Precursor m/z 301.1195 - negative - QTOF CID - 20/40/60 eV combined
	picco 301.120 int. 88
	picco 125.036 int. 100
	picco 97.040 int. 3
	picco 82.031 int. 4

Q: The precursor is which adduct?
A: [M-H]-
Q: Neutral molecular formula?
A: C16H18N2O4
Q: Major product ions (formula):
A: 125.036 C5H5N2O2-; 82.031 C4H4NO-
Q: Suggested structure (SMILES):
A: C(NC(=O)c1ncoc1C)C(Cc1cccc(C)c1)C(=O)O
